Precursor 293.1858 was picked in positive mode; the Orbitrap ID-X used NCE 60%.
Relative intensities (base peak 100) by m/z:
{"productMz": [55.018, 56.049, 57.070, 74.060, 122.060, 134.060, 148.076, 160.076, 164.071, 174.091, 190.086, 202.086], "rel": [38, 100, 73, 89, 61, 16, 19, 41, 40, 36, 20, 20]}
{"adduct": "[M+H]+", "formula": "C16H24N2O3", "smiles": "c1ccc(OCC(O)CNC(C)(C)C)c2c1NC(=O)CC2", "name": "Carteolol"}
